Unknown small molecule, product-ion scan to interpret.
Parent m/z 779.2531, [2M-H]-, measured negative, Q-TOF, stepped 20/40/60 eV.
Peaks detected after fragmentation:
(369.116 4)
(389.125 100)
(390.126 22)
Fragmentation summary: 369.116 C19H15F2N4O2-
Provide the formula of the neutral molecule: C19H17F3N4O2
2D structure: Cc1ncc(C(F)(F)F)cc1C(=O)Nc1ccc2[nH]c(C3CCCO3)nc2c1
